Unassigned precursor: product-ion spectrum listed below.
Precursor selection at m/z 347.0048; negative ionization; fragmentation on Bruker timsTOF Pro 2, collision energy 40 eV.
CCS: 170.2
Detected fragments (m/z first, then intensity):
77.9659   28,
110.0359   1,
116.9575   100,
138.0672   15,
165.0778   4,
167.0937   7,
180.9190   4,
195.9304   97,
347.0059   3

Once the [M-H]- adduct is accounted for, M = 347.0048 + 1.0073 = 348.0121 Da.
formula_candidates=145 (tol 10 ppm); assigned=C11H13ClN4O3S2; error=+0.9 ppm; rdbe=7
The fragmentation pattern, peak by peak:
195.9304 C4H3ClNO2S2-, loss of C7H9N3O
180.9190 C4H2ClO2S2-, loss of C7H10N4O
167.0937 C7H11N4O-, loss of C4HClO2S2
165.0778 C7H9N4O-, loss of C4H3ClO2S2
138.0672 C6H8N3O-, loss of C5H4ClNO2S2
116.9575 C4H2ClS-, loss of C7H10N4O3S
77.9659 NO2S-, loss of C11H12ClN3OS
The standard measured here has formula C11H13ClN4O3S2 and structure O=c1nc(C2CCN(S(=O)(=O)c3sccc3Cl)CC2)[nH][nH]1.
